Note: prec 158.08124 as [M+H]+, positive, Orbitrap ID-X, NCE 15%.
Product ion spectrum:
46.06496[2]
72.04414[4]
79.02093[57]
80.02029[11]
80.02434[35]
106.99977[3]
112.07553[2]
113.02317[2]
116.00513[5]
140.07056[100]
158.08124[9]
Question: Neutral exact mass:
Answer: 157.0739
Question: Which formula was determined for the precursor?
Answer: C7H12NO3+
Question: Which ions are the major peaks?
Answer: 140.07056 C7H10NO2+, 72.04414 C3H6NO+
Question: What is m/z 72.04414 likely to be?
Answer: C3H6NO+
Question: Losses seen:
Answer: H2O (water) to 140.07056
Question: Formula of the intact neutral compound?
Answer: C7H11NO3
Question: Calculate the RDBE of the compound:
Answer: 3
Question: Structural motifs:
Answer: carboxylic acid, amide
Question: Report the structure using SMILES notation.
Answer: C1(C(=O)O)CC1C(=O)N(C)C
